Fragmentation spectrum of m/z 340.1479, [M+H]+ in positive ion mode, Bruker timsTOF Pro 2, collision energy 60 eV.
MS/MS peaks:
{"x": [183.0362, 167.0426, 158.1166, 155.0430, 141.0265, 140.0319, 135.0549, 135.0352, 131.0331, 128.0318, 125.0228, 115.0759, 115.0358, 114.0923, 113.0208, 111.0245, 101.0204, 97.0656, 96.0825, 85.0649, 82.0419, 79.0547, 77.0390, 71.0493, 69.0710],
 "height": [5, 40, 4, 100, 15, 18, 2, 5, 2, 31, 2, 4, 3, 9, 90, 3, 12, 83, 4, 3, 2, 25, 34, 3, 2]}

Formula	C16H19F2N3O3
Smiles	CN(Cc1nc(-c2ccc(F)c(F)c2)no1)C1(CO)CCOCC1
